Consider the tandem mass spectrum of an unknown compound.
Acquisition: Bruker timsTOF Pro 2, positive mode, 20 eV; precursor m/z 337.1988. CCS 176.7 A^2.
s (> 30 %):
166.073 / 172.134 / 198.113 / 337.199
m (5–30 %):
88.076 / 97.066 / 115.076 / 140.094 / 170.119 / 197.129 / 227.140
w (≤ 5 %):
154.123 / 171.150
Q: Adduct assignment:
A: [M+H]+
Q: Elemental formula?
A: C15H24N6O3
Q: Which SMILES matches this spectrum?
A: CC1CN(C(=O)NCc2nnnn2C2CC2)CC2(CCCOC2)O1
